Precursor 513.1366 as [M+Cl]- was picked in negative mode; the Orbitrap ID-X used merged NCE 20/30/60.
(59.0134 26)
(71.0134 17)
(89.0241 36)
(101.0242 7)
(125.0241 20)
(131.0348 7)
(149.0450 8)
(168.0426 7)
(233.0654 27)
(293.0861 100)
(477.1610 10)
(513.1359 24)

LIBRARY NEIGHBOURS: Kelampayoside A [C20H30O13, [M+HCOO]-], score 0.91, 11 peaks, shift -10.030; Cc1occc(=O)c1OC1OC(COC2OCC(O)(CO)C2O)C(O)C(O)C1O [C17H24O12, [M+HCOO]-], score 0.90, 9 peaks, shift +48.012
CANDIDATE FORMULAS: C19H33F3O6S2 (+0.3 ppm), C20H30O13 (-3.0 ppm), C16H25F3N10S2 (+3.1 ppm); 159 CHNOPSFCl formulas within 5 ppm
FORMULA: C20H30O13
PRECURSOR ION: C20H30ClO13-
FRAGMENTS: 293.0861 C11H17O9-, 233.0654 C9H13O7-, 125.0241 C6H5O3-, 89.0241 C3H5O3-, 59.0134 C2H3O2-
SMILES: COc1cc(OC2OC(COC3OCC(O)C(O)C3O)C(O)C(O)C2O)cc(OC)c1OC
